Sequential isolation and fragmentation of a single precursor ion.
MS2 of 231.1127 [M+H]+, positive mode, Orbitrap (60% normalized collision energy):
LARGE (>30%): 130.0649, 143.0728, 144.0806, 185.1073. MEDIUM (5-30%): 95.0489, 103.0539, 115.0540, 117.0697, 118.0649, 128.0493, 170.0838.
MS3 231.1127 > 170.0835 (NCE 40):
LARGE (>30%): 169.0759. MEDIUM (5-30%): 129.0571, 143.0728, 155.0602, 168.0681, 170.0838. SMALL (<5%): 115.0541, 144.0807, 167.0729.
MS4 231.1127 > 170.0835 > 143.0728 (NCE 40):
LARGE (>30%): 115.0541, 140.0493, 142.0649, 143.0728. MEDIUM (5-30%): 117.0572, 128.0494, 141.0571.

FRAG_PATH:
C13H15N2O2+ -(C2H5O2)-> C11H10N2+ -(CHN)-> C10H9N+
- Give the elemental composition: C13H14N2O2
- Resolved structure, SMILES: Cc1nn(-c2ccccc2)c(C)c1CC(=O)O
